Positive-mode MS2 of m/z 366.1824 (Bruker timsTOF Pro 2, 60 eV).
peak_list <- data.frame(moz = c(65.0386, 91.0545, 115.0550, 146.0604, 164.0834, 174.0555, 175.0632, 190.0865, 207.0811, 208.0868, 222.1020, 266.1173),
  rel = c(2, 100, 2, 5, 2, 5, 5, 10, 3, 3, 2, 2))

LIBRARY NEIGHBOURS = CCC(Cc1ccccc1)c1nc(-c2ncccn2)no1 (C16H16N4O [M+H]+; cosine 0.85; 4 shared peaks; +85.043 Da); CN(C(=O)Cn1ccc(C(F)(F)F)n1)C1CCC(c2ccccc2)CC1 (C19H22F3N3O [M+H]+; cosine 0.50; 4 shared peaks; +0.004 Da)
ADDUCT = [M+H]+
CANDIDATE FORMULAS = C15H28ClF4NO2 (+1.8 ppm), C21H23N3O3 (+3.2 ppm), C16H24ClN7O (+5.6 ppm), C16H32ClN3S2 (+6.9 ppm); 54 CHNOPSFCl formulas within 10 ppm
FORMULA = C21H23N3O3
DIAGNOSTIC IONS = 91.0545 = benzyl/tropylium
SMILES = COc1cc2c(cc1OC)C(c1ccccc1)N(Cc1nnc(C)o1)CC2
